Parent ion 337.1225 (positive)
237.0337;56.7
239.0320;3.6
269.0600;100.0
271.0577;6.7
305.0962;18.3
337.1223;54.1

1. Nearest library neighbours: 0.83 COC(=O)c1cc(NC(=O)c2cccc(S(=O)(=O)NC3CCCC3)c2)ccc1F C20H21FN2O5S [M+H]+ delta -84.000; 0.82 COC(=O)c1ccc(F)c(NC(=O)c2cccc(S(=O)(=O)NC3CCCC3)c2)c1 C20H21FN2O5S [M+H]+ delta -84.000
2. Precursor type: [M+H]+
3. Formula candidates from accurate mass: C11H23F3N2O2S2 (-0.2 ppm), C16H20N2O4S (+2.5 ppm), C9H17FN8O3S (+7.1 ppm), C15H23F2O2PS (+8.3 ppm); 79 CHNOPSFCl formulas within 10 ppm
4. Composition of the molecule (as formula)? C16H20N2O4S
5. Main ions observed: 305.0962 C15H17N2O3S+; 269.0600 C11H13N2O4S+; 237.0337 C10H9N2O3S+
6. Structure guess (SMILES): COCc1nc(OC)c2c(C)c(C(=O)OC3CCCC3)sc2n1
7. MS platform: Bruker timsTOF Pro 2
8. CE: 20 eV
9. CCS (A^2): 181.4
